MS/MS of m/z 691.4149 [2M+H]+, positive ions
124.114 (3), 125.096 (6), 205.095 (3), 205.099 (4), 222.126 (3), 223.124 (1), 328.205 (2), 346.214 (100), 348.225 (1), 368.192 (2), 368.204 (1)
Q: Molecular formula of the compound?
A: C19H27N3O3
Q: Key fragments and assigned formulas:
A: 346.214 C19H28N3O3+; 125.096 C8H13O+; 124.114 C8H14N+
Q: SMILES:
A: CC(C)NC(=O)Nc1cccc(C(=O)NC2(C)CCOC2C2CC2)c1
Q: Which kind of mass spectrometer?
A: Bruker timsTOF Pro 2
Q: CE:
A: 40 eV
Q: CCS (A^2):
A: 265.5
